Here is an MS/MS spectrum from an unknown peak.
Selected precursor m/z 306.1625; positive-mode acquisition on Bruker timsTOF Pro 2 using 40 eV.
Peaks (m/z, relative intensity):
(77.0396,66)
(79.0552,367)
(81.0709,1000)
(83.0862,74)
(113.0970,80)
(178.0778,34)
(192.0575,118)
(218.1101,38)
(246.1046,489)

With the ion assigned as [M+H]+, the free molecule has mass 306.1625 - 1.0073 = 305.1552.
My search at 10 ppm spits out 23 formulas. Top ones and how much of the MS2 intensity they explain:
C13H21F2N3O3 +0.4 ppm, 98%
C17H24NO2P +2.5 ppm, 100%
C16H20FN3O2 +4.2 ppm, 100%
C19H19N3O +7.9 ppm, 100%
No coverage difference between C16H20FN3O2 and C19H19N3O was observed; formula = C16H20FN3O2 (+4.2 ppm, RDBE 8).
Fragments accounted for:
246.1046 C13H13FN3O+, loss of C3H8O
218.1101 C12H13FN3+, loss of C4H8O2
192.0575 C9H7FN3O+, loss of C7H14O
178.0778 C9H9FN3+, loss of C7H12O2
113.0970 C7H13O+, loss of C9H8FN3O
83.0862 C6H11+, loss of C10H10FN3O2
81.0709 C6H9+, loss of C10H12FN3O2
Result: N-(5-fluoro-1-methyl-1H-1,3-benzodiazol-2-yl)-1-(2-methoxyethyl)cyclobutane-1-carboxamide | C16H20FN3O2 | COCCC1(C(=O)Nc2nc3cc(F)ccc3n2C)CCC1
